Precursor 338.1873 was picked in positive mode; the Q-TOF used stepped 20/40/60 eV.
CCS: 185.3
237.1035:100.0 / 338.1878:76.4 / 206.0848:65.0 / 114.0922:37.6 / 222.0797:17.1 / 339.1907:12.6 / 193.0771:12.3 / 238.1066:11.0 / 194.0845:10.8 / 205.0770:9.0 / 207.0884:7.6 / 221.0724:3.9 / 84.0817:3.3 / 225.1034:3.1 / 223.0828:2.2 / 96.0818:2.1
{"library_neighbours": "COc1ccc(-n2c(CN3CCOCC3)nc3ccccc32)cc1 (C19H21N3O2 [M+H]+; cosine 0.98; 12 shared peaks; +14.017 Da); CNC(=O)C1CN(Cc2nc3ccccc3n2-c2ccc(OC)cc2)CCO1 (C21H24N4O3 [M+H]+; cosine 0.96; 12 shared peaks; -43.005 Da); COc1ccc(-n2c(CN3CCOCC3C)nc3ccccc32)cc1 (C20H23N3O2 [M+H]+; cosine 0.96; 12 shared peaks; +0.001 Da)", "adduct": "[M+H]+", "formula": "C20H23N3O2", "fragments": "237.1035 C15H13N2O+; 222.0797 C14H10N2O+; 206.0848 C14H10N2+; 193.0771 C13H9N2+; 114.0922 C6H12NO+", "groups": "methoxy; tertiary amine; benzene ring; morpholine; imidazole", "smiles": "COc1ccc(-n2c(CN3CCOC(C)C3)nc3ccccc32)cc1", "name": "1-(4-methoxyphenyl)-2-[(2-methylmorpholin-4-yl)methyl]-1H-1,3-benzodiazole"}
